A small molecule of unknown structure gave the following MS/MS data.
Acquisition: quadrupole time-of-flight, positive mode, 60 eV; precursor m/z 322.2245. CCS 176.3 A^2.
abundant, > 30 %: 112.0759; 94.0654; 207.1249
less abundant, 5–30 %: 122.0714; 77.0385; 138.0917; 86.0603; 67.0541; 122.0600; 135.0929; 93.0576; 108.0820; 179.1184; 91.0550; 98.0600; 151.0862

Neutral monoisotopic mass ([M+H]+): 322.2245 - 1.0073 = 321.2172 Da
10 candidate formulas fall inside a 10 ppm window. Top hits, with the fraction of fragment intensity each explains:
C13H28FN5O3 -1.2 ppm, 61%
C16H27N5O2 +2.3 ppm, 100%
C14H32N3O3P -2.8 ppm, 57%
C14H26F3N5 +9.9 ppm, 41%
Final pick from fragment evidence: C16H27N5O2, at +2.3 ppm, RDBE 6.
Assign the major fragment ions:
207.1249 C10H15N4O+, loss of C6H13NO
138.0917 C8H12NO+, loss of C8H16N4O
122.0714 C6H8N3+, loss of C10H20N2O2
112.0759 C6H10NO+, loss of C10H18N4O
94.0654 C6H8N+, loss of C10H20N4O2
86.0603 C4H8NO+, loss of C12H20N4O
67.0541 C5H7+, loss of C11H21N5O2
Annotated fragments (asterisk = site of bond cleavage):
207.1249 *CCN(C)C(=O)C1CCc2[nH]nnc2C1
122.0714 *C1CCc2[nH]nnc2C1
112.0759 *N1CCOC(C)(C)C1
86.0603 *CCN(C)C(*)=O
Formula C16H27N5O2 - structure CN(CCN1CCOC(C)(C)C1)C(=O)C1CCc2[nH]nnc2C1.
